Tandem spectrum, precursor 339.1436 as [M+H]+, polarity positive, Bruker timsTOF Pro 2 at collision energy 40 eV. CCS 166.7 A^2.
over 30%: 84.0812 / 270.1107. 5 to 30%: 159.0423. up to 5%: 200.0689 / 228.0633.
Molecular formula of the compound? C16H17F3N4O
Deduced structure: FC(F)(F)c1cccc(CC(=O)N2CCCC2Cn2ccnn2)c1
